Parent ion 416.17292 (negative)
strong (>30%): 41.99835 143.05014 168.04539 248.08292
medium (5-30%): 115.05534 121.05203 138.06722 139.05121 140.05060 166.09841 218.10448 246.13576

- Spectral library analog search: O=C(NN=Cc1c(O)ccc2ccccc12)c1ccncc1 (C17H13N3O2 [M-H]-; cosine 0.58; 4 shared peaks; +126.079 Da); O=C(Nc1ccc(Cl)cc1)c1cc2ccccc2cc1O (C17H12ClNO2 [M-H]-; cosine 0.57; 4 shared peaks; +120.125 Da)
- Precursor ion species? [M-H]-
- Candidate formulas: C14H25FN9O3P (0.0 ppm), C23H23N5O3 (+0.3 ppm), C12H25F6N5O4 (-2.1 ppm); 57 CHNOPSFCl formulas within 5 ppm
- Elemental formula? C23H23N5O3
- What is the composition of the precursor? C23H22N5O3-
- Are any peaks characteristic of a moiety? 41.99835 = cyanate
- Structure, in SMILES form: CCOc1ccc2ccccc2c1C(=O)Nc1cc(C)nn1-c1nc(=O)cc(CC)[nH]1
- MS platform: Orbitrap ID-X, MSn scans merged into one pseudo-MS2
- Which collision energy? NCE 20/40/45/60 merged
